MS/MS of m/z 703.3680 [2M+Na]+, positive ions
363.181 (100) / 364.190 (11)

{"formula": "C19H24N4O2", "instrument": "Bruker timsTOF Pro 2", "collision_energy": "stepped 20/40/60 eV", "ccs": "251.5"}
